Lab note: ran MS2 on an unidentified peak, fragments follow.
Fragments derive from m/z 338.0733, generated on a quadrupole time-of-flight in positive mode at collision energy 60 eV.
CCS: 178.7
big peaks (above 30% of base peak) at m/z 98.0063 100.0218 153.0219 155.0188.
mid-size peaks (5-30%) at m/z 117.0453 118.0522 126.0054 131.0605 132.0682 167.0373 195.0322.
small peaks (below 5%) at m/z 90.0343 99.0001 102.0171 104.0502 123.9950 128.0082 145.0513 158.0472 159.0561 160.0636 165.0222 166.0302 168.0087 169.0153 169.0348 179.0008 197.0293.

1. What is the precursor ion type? [M+H]+
2. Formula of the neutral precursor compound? C15H16ClN3O2S
3. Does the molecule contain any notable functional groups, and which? amide, aniline nitrogen, benzene ring, morpholine, thiazole, aryl chloride
4. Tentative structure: Cc1ncc(C(=O)Nc2cccc(Cl)c2N2CCOCC2)s1
5. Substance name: N-[3-chloro-2-(morpholin-4-yl)phenyl]-2-methyl-1,3-thiazole-5-carboxamide
